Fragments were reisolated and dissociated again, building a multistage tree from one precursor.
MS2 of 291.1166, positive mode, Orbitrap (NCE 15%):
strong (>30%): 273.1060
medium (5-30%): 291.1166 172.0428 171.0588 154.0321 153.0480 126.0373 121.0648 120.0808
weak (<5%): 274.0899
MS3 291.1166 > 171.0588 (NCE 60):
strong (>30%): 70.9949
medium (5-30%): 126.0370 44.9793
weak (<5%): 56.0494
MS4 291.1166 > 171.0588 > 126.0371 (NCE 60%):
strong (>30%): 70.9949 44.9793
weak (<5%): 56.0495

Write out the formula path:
C15H19N2O2S+ -(C8H8O)-> C7H11N2OS+ -(CH3NO)-> C6H8NS+
{"adduct": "[M+H]+", "formula": "C15H18N2O2S", "smiles": "CCc1nc(CC(=O)NC(CO)c2ccccc2)cs1"}
